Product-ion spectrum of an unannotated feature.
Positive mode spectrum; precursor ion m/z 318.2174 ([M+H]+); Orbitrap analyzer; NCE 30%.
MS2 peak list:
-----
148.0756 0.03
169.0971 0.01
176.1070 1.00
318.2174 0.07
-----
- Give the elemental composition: C18H27N3O2
- Top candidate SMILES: CCN(CC)c1ccc(C(=O)N2CCN3CCOCC3C2)cc1
